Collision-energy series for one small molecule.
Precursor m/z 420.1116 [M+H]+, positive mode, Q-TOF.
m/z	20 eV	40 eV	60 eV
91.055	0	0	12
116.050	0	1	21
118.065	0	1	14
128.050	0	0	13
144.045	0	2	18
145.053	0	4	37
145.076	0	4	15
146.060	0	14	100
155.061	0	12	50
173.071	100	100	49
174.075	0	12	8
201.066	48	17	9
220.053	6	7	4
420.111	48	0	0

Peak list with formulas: 201.066 C11H9N2O2+; 173.071 C10H9N2O+; 155.061 C10H7N2+; 145.076 C9H9N2+; 144.045 C9H6NO+; 118.065 C8H8N+; 116.050 C8H6N+
Molecular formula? C23H18ClN3O3
Exam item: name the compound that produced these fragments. N-[4-(2-chlorophenoxy)phenyl]-2-(3-methyl-4-oxo-3,4-dihydrophthalazin-1-yl)acetamide
SMILES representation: O(c1ccc(NC(=O)Cc2nn(C)c(=O)c3ccccc23)cc1)c1ccccc1Cl
